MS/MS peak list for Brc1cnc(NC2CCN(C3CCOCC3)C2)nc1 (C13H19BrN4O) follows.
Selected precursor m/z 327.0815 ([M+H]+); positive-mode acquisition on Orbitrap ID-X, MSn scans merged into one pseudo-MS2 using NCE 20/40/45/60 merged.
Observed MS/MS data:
55.0540 | 7%; 67.0539 | 8%; 70.0648 | 17%
82.0648 | 14%; 110.0962 | 16%; 213.9974 | 8%
243.0239 | 10%; 327.0814 | 100%
